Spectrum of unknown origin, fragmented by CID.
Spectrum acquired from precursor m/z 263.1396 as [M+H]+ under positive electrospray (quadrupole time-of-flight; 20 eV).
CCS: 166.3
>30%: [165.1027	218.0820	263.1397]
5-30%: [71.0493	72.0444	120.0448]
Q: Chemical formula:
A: C14H18N2O3
Q: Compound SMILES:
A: CN(C)C(=O)c1ccc(NC(=O)C2CCCO2)cc1
